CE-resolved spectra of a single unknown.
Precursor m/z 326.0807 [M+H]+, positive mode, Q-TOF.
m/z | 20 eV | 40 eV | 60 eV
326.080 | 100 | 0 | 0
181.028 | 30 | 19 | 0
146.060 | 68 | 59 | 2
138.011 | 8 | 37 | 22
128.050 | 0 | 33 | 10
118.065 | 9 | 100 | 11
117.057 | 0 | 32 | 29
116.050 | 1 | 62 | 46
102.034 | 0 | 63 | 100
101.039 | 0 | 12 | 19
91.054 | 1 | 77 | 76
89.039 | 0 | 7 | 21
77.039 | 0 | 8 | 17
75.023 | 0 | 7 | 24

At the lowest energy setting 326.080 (C16H13ClN5O+) is the base peak; at the highest, 102.034 (C7H4N+) is.
Key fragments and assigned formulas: 181.028 C7H6ClN4+, 146.060 C9H8NO+, 128.050 C9H6N+, 118.065 C8H8N+, 117.057 C8H7N+, 116.050 C8H6N+, 102.034 C7H4N+, 101.039 C8H5+. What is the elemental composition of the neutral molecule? C16H12ClN5O. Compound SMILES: N#Cc1cccc(OCCn2nnc(-c3ccc(Cl)cc3)n2)c1.
